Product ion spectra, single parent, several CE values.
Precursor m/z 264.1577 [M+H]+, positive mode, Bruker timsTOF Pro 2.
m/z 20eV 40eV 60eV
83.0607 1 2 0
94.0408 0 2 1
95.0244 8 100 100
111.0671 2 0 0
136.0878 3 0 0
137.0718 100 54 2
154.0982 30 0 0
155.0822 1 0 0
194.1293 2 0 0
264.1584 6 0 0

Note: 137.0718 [C7H9N2O+] is the top peak at low CE, replaced by 95.0244 [C4H3N2O+] once the energy is high.
Fragments: 154.0982 C7H12N3O+, 137.0718 C7H9N2O+, 95.0244 C4H3N2O+
Formula: C11H17N7O
Smiles: CC(C)n1ccc(C(=O)NC(C)(C)c2nnn[nH]2)n1
